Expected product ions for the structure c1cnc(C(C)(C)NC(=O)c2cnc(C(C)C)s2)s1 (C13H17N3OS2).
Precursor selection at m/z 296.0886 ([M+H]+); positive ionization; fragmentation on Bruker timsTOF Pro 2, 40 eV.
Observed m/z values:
86.007 (6), 112.023 (4), 113.030 (14), 126.038 (100), 128.054 (28), 154.033 (6), 171.060 (17), 211.091 (27)
Collision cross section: 172.1
